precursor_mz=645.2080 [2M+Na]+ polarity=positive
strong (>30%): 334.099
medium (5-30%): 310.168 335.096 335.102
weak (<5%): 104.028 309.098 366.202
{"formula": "C17H17N3OS", "fragments": "334.099 C17H17N3NaOS+", "smiles": "CCCCc1ccc2nc(NC(=O)c3ccncc3)sc2c1", "instrument": "Bruker timsTOF Pro 2", "collision_energy": "40 eV", "ccs": "265.5"}
